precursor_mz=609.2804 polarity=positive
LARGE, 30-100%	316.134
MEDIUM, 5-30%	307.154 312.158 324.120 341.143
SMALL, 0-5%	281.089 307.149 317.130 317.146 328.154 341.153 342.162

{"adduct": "[2M+Na]+", "formula": "C16H23NO2S", "rdbe": "6", "instrument": "Bruker timsTOF Pro 2", "collision_energy": "20 eV", "ccs": "246.1"}
